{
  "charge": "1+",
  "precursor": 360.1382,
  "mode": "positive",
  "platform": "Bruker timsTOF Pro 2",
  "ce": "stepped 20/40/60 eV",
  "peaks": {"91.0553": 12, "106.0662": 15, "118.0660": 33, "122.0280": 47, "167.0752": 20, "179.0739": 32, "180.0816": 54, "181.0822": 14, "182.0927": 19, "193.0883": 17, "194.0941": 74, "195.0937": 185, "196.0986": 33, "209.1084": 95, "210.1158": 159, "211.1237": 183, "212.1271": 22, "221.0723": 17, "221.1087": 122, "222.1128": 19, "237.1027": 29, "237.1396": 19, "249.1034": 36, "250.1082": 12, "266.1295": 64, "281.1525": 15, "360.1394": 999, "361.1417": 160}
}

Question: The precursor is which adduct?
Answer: [M+H]+
Question: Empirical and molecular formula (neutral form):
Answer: C18H21N3O3S
Question: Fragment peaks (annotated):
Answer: 221.1087 C15H13N2+; 211.1237 C14H15N2+; 209.1084 C14H13N2+
Question: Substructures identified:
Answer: amide, aniline nitrogen, sulfonamide, benzene ring
Question: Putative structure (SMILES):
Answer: O=S(C)(=O)NC(C)C(=O)Nc1ccc(N2CCc3ccccc32)cc1
